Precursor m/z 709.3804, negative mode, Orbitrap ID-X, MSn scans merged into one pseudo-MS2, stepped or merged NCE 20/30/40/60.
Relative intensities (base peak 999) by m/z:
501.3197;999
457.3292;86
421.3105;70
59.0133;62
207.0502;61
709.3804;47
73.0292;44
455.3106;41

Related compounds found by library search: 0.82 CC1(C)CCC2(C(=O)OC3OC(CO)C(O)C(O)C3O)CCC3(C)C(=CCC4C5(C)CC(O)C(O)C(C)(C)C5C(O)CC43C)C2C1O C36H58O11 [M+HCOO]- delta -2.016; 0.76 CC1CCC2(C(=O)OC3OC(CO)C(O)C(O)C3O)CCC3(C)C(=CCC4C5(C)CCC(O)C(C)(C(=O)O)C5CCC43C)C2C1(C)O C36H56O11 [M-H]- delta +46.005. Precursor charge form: [M+HCOO]-. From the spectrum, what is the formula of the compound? C36H56O11. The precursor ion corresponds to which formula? C37H57O13-. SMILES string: C12=CCC3C4(C)CC(O)C(O)C(C)(C=O)C4CCC3(C)C1(C)CCC1(C(=O)OC3OC(CO)C(O)C(O)C3O)CCC(C)(C)C(O)C21.
